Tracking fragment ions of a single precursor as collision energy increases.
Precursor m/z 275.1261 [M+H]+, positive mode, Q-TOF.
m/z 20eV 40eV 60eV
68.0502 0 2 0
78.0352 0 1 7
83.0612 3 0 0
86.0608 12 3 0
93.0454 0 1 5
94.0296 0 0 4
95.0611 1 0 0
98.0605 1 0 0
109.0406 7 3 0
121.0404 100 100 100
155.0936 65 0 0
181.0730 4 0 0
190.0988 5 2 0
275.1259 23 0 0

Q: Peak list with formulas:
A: 155.0936 C6H11N4O+; 121.0404 C6H5N2O+; 86.0608 C4H8NO+
Q: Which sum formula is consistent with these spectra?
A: C12H14N6O2
Q: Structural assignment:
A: C1C(O)C(n2ccnn2)CN1C(=O)Nc1cccnc1
